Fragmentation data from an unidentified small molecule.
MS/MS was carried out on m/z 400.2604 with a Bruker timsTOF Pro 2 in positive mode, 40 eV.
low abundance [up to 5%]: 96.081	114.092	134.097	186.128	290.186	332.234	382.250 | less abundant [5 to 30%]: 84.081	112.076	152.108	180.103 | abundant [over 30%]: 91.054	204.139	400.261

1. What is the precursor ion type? [M+H]+
2. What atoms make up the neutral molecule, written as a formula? C23H33N3O3
3. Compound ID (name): N-[1-benzyl-4-(hydroxymethyl)piperidin-3-yl]-1-cyclopropanecarbonylpiperidine-3-carboxamide
4. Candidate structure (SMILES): C(=O)(NC1CN(Cc2ccccc2)CCC1CO)C1CCCN(C(=O)C2CC2)C1
